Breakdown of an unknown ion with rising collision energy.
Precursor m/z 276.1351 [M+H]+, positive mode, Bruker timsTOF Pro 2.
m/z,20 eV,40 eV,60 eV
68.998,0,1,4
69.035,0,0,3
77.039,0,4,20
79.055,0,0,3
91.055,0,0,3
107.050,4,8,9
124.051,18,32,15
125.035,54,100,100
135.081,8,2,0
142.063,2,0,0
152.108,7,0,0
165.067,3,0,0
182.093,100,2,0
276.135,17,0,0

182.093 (C8H12N3O2+) is most intense at low collision energy but is overtaken by 125.035 (C5H5N2O2+) at high collision energy.
Question: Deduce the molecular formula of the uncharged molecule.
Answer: C14H17N3O3
Question: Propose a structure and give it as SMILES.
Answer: Cc1n[nH]c(C(=O)NC(C)COc2ccccc2)c1O
Question: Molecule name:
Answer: 4-hydroxy-3-methyl-N-(1-phenoxypropan-2-yl)-1H-pyrazole-5-carboxamide
